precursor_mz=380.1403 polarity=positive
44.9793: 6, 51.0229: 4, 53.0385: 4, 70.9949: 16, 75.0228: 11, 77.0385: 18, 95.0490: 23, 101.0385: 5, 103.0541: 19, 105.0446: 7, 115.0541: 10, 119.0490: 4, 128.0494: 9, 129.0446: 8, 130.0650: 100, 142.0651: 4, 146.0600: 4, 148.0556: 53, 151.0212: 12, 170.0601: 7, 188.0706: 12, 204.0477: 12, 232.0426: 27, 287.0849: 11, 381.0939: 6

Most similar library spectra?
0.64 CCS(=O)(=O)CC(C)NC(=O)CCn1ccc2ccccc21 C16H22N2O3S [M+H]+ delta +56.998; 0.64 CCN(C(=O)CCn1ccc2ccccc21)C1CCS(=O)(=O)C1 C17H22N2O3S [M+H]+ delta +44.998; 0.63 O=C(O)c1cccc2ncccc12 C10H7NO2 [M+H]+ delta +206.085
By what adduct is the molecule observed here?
[M+H]+
Monoisotopic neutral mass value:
379.1332
Formula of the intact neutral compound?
C21H18FN3O3
Give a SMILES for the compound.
O=C(Cn1ccc2ccc(F)cc21)NC(Cc1c[nH]c2ccccc12)C(=O)O
Instrument:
Orbitrap ID-X, MSn scans merged into one pseudo-MS2
Energy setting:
stepped or merged NCE 20/30/40/60
